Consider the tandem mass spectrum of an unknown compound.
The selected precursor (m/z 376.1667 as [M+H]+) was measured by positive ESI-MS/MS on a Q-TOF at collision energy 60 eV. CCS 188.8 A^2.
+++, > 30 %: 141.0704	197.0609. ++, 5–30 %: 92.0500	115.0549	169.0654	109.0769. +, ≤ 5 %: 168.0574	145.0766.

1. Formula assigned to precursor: C22H22N3O3+
2. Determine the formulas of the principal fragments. 197.0609 C13H9O2+; 141.0704 C11H9+; 92.0500 C6H6N+
3. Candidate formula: C22H21N3O3
4. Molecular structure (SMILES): O=C(CCNC(=O)c1cccc(Oc2ccccc2)c1)NCc1ccccn1
5. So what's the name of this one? 3-[(3-phenoxyphenyl)formamido]-N-[(pyridin-2-yl)methyl]propanamide
